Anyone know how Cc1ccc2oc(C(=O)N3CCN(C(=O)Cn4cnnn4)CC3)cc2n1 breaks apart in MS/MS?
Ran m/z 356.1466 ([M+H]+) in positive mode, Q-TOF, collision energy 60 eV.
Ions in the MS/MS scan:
strong (>30%): 160.0397 104.0497
medium (5-30%): 189.0662 147.0680 134.0602 133.0526 106.0649 89.0392 83.0604 78.0336 77.0388
weak (<5%): 162.0549 116.0507 84.0681 79.0548
CCS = 173.4
